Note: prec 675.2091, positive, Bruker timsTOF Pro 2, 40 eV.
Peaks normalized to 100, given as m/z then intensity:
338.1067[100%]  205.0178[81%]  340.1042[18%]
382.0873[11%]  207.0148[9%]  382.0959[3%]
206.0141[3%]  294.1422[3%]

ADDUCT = [2M+H]+
NEUTRAL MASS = 337.0993
FORMULA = C16H17ClFN3O2
RDBE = 9
